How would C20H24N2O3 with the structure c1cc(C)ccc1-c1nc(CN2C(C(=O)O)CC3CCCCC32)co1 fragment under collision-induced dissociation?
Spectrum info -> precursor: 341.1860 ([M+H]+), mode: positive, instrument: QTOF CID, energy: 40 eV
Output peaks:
295.1811   0.04, 172.0766   0.23, 144.0818   0.28, 117.0707   1.00, 115.0548   0.10, 91.0548   0.04
CCS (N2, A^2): 183.8
